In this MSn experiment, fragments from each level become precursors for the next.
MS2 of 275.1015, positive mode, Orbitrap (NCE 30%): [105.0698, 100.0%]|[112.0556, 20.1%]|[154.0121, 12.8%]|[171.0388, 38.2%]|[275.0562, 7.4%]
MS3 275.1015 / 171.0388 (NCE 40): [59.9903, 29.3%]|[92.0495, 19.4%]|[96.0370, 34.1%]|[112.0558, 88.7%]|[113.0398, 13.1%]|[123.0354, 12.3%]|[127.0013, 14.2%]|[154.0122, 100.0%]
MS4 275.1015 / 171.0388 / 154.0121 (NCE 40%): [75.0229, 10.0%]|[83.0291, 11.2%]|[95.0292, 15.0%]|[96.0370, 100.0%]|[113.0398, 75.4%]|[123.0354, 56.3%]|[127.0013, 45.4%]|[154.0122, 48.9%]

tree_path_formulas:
C15H16FN2S+, minus C8H8 gives C7H8FN2S+, minus H3N gives C7H5FNS+
What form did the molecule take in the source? [M+H]+. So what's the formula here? C15H15FN2S. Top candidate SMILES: c1ccccc1C(C)NC(=S)Nc1ccc(F)cc1.
